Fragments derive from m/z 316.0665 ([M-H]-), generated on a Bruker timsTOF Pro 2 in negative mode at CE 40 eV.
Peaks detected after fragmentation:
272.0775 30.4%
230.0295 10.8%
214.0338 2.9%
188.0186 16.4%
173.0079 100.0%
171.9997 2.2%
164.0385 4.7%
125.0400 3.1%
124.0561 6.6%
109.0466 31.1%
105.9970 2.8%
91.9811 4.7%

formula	C13H16FNO5S
groups	carboxylic acid, sulfonamide, benzene ring, morpholine, aryl fluoride
smiles	Cc1ccc(S(=O)(=O)N2CCOCC2CC(=O)O)cc1F
name	2-[4-(3-fluoro-4-methylbenzenesulfonyl)morpholin-3-yl]acetic acid
